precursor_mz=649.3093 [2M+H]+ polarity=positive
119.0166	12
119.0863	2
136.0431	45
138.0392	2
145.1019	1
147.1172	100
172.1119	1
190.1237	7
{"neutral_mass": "324.1508", "formula": "C16H24N2O3S", "precursor_ion": "C32H49N4O6S2+", "rdbe": "6", "smiles": "Cc1cc(C)c(CCNC(=O)NCC2CS(=O)(=O)C2)c(C)c1", "instrument": "Bruker timsTOF Pro 2", "collision_energy": "60 eV", "ccs": "245.8"}
